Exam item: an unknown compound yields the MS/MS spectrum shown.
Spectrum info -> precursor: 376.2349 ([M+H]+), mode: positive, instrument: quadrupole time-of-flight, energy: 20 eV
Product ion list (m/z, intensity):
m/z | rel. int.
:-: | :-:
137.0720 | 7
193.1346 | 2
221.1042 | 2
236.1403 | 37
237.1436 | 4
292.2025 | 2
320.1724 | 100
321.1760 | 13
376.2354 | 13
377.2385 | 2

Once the [M+H]+ adduct is accounted for, M = 376.2349 - 1.0073 = 375.2276 Da.
Searched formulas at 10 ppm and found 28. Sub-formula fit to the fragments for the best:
C19H29N5O3 +1.6 ppm, 97%
C17H31F2N5S +2.1 ppm, 91%
C14H30ClN9O +3.8 ppm, 97%
Parsimony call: C19H29N5O3 (+1.6 ppm, RDBE 8) beats C14H30ClN9O, which covers the fragments equally but needs more heteroatom kinds.
My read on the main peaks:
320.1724 C15H22N5O3+, loss of butene (C4H8)
236.1403 C12H18N3O2+, loss of C7H12N2O
137.0720 C7H9N2O+, loss of C12H21N3O2
Parts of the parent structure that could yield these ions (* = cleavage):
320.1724 *n1nc(C(=O)N2CC(OC)CC2c2nnc(C)o2)cc1C(C)C
236.1403 *C1CC(OC)CN1C(=O)c1cc(C(C)C)n(*)n1
137.0720 *C(=O)c1cc(C(C)C)n(*)n1
The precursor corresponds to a C19H29N5O3 species with structure CC(C)c1cc(C(=O)N2CC(OC)CC2c2nnc(C)o2)nn1C(C)(C)C.
Stereochemistry: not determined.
